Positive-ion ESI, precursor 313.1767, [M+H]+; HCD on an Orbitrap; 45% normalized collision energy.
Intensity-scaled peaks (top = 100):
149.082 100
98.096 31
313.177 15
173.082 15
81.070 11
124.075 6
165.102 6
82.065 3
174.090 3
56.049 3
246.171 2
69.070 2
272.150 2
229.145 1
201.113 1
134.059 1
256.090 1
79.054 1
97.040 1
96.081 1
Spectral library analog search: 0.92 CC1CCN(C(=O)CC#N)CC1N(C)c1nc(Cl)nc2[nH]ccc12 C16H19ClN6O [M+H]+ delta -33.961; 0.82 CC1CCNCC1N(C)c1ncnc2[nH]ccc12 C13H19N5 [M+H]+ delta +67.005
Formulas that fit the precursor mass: C16H20N6O (-1.4 ppm), C21H22F2 (+1.5 ppm), C14H30FO2PS (+1.9 ppm), C13H29FN2OS2 (-3.6 ppm), C13H26F2N2O2S (+3.6 ppm); 14 CHNOPSFCl formulas within 5 ppm
Proposed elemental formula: C16H20N6O
Name: Tofacitinib
Structural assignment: CC1CCN(C(=O)CC#N)CC1N(C)c1ncnc2[nH]ccc12
